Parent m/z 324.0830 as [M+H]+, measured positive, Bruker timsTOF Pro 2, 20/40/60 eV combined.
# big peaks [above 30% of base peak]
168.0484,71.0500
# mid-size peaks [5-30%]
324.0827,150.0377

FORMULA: C16H18ClNO2S
FRAGMENTS: 168.0484 C8H10NOS+; 150.0377 C8H8NS+; 71.0500 C4H7O+
GROUPS: benzene ring, thiazole, aryl chloride
SMILES: CCc1cc(OCc2csc(C3CCCO3)n2)ccc1Cl
